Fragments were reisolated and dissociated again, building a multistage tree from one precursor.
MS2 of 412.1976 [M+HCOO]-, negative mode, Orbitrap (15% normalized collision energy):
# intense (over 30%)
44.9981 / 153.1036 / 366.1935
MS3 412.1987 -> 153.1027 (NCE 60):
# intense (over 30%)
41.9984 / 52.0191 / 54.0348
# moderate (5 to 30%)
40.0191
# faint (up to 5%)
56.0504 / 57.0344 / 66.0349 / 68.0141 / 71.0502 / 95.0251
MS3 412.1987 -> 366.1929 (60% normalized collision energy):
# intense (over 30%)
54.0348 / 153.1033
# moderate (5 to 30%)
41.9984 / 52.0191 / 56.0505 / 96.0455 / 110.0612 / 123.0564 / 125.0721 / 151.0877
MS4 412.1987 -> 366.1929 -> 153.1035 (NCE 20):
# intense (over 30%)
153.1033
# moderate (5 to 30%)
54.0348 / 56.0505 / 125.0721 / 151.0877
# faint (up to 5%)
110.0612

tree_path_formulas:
C21H26N5O4- -(C13H13N3O3)-> C8H13N2O-
C21H26N5O4- -(CH2O2)-> C20H24N5O2- -(C12H11N3O)-> C8H13N2O-
1. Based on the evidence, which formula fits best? C20H25N5O2
2. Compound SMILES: O=C(NC1CC1)C1CCCN1C(=O)NCc1cnn(Cc2ccccc2)c1
